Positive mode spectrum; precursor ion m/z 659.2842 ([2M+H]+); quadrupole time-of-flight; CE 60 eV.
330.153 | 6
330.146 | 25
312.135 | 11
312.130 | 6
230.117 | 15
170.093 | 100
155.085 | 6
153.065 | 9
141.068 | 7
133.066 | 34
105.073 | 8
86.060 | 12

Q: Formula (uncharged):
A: C17H19N3O4
Q: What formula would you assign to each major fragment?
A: 141.068 C6H9N2O2+, 133.066 C9H9O+, 105.073 C8H9+, 86.060 C4H8NO+
Q: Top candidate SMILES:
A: O(c1cn[nH]c1)C1COCC1NC(=O)Cc1ccc2c(c1)COC2
Q: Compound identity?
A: 2-(1,3-dihydro-2-benzofuran-5-yl)-N-[(3S,4S)-4-(1H-pyrazol-4-yloxy)oxolan-3-yl]acetamide
